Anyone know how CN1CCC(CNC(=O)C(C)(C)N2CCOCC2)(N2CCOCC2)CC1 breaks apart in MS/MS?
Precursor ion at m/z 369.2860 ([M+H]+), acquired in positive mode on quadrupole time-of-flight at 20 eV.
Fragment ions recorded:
[128.1075,62]|[155.1185,11]|[282.2182,62]|[369.2867,100]
CCS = 188.4
